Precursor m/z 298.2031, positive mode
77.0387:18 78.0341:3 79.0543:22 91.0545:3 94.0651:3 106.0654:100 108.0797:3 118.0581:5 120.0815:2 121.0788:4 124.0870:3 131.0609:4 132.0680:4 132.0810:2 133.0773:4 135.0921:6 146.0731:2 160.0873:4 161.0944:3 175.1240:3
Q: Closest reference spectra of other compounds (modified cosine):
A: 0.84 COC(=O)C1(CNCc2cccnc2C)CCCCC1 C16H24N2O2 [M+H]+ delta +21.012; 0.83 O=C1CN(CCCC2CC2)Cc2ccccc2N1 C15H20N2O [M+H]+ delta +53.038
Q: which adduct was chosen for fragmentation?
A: [M+H]+
Q: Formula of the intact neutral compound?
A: C17H23N5
Q: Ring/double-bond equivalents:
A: 9
Q: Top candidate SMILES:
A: Cc1cccnc1CN1CCCC1c1ccc(N(C)C)nn1
Q: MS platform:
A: Bruker timsTOF Pro 2
Q: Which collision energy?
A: 60 eV
Q: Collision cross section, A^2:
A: 170.1
